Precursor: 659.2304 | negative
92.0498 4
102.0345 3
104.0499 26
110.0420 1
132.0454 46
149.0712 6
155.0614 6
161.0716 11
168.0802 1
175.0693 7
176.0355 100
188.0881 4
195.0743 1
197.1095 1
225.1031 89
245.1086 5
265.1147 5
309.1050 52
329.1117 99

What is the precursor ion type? [2M-H]-. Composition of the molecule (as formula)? C15H17F3N2O3. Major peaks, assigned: 329.1117 C15H16F3N2O3-; 225.1031 C14H13N2O-; 176.0355 C9H6NO3-; 132.0454 C8H6NO-; 104.0499 C7H6N-. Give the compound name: 3-({[(3R)-3-(trifluoromethyl)piperidine-1-carbonyl]amino}methyl)benzoic acid. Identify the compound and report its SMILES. O=C(O)c1cccc(CNC(=O)N2CCCC(C(F)(F)F)C2)c1. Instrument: Bruker timsTOF Pro 2. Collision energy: 60 eV. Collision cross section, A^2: 259.9.
